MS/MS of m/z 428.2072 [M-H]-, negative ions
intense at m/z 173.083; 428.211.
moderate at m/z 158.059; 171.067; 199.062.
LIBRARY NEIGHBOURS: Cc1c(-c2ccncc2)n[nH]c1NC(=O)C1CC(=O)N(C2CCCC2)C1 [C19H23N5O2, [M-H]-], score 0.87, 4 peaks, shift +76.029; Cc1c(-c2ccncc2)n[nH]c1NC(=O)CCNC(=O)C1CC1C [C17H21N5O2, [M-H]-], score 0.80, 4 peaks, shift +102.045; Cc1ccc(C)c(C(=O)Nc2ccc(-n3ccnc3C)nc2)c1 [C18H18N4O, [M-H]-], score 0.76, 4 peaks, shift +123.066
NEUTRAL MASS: 429.2165
CANDIDATE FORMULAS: C17H28F5N5O2 (-4.3 ppm), C25H27N5O2 (-4.7 ppm), C18H35ClF2N3O2P (+5.0 ppm); 47 CHNOPSFCl formulas within 5 ppm
FORMULA: C25H27N5O2
FRAGMENTS: 173.083 C9H9N4-, 171.067 C9H7N4-, 158.059 C8H6N4-
GROUPS: amide; benzene ring; pyrrolidine
SMILES: c1(-c2nncn2C)cccc(NC(=O)C2CC3CCCCC3N2C(=O)c2ccccc2)c1
INSTRUMENT: Orbitrap ID-X
COLLISION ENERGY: NCE 20/45/60 merged
